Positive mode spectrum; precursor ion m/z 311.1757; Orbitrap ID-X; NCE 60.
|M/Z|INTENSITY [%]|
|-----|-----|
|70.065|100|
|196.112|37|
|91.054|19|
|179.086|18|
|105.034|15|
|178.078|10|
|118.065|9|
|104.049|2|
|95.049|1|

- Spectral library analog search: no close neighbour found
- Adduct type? [M+H]+
- Which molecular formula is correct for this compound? C19H22N2O2
- Major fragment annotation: 196.112 C14H14N+, 179.086 C14H11+, 178.078 C14H10+, 118.065 C8H8N+, 105.034 C7H5O+, 91.054 C7H7+, 70.065 C4H8N+
- Anything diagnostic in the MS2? 91.054 = benzyl/tropylium, 70.065 = pyrrolinium (proline/pyrrolidine immonium)
- Give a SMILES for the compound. O=C(NC(c1ccccc1)C(O)c1ccccc1)C1CCCN1
